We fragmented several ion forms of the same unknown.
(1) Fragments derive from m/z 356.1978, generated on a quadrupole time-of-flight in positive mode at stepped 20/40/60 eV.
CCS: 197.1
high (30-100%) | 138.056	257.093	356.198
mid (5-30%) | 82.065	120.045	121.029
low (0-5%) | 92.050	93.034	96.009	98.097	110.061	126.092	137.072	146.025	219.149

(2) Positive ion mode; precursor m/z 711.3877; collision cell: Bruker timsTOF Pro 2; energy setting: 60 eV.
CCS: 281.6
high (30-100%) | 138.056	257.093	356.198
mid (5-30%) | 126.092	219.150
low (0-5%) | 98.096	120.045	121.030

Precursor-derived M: 355.1905 from 356.1978 as [M+H]+, 355.1902 from 711.3877 as [2M+H]+.
Molecular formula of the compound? C20H25N3O3
Main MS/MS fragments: from the [2M+H]+ precursor, 356.198 C20H26N3O3+, 257.093 C14H13N2O3+, 219.150 C13H19N2O+, 138.056 C7H8NO2+, 126.092 C7H12NO+
What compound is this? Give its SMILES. c1nc(C(=O)Nc2ccc(C(=O)N3CCCCC3C)cc2)c(C(C)C)o1
